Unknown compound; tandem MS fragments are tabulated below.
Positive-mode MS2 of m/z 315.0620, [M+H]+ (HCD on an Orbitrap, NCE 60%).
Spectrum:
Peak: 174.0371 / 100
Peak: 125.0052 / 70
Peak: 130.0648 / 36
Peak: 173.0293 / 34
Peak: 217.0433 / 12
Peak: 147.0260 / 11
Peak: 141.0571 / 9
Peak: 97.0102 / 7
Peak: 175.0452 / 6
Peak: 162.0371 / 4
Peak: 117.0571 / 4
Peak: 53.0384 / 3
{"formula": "C16H14N2OS2", "groups": "amide; pyridine; thiophene", "smiles": "Cc1ccc(C(=O)NCc2cccnc2-c2ccsc2)s1"}
